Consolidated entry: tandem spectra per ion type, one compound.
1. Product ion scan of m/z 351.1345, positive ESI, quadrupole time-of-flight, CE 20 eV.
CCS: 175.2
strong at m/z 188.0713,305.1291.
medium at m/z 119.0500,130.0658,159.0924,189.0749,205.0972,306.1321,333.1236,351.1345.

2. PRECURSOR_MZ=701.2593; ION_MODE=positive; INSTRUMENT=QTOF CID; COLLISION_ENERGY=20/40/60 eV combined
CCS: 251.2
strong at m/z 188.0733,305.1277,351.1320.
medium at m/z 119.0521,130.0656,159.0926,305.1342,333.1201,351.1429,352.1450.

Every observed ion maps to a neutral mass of 350.1272 from 351.1345 as [M+H]+; 350.1260 from 701.2593 as [2M+H]+.
Q: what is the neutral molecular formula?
C20H18N2O4
Write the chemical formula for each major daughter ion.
from the [M+H]+ precursor, 305.1291 C19H17N2O2+; 188.0713 C11H10NO2+; 159.0924 C10H11N2+; 130.0658 C9H8N+; 119.0500 C8H7O+
2D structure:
O=C(O)C(Cc1c[nH]c2ccccc12)NC(=O)C1COc2ccccc21
